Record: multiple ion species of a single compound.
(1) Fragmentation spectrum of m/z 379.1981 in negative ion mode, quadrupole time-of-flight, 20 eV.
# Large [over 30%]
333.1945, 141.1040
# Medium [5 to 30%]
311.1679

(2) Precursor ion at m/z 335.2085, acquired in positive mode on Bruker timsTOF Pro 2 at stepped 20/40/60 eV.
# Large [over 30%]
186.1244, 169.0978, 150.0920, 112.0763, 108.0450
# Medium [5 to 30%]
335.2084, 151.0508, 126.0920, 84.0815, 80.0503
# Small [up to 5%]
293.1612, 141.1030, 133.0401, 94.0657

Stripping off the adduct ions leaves 334.1999 from 379.1981 as [M+HCOO]-, 334.2012 from 335.2085 as [M+H]+.
- Which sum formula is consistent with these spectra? C17H26N4O3
- MS2 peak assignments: from the [M+HCOO]- precursor, 333.1945 C17H25N4O3-, 141.1040 C7H13N2O-
- What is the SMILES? CNC(=O)C1CCN(C(=O)NCc2ccc(OC(C)C)nc2)CC1
